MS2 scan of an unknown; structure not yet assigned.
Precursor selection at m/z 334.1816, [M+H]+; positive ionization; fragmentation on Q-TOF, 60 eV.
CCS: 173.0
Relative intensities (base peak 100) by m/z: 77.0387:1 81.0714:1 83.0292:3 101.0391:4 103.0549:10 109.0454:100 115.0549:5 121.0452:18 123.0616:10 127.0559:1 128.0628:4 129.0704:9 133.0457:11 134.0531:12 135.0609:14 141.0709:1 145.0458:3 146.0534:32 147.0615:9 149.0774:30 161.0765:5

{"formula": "C19H24FNO3", "smiles": "O=C(N1CCC2(CCOC2)C1)C1(c2cccc(F)c2)CCOCC1"}
